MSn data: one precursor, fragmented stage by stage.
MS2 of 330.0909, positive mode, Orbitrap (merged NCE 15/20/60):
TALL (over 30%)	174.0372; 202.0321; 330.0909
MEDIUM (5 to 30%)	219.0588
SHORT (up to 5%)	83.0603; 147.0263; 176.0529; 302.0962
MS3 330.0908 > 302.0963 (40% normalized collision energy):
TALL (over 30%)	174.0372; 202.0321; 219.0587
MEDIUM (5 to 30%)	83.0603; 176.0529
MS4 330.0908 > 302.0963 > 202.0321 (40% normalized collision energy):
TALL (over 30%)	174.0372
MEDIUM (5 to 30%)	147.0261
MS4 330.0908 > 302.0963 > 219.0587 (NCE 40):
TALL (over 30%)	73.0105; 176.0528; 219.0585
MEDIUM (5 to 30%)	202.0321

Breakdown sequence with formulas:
C16H16N3O3S+ -(CO)-> C15H16N3O2S+ -(C4H8N2O)-> C11H8NOS+
C16H16N3O3S+ -(CO)-> C15H16N3O2S+ -(C4H5NO)-> C11H11N2OS+
{"adduct": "[M+H]+", "formula": "C16H15N3O3S", "smiles": "Cc1csc(-c2cccc(C(=O)NC3CCC(=O)NC3=O)c2)n1"}
